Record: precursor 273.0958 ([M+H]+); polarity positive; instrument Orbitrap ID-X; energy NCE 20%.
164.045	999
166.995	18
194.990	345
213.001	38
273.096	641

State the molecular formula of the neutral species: C11H11F3N4O
Double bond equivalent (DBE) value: 7
Assigned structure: CCN(CC(F)(F)F)C(=O)c1cn2cccnc2n1
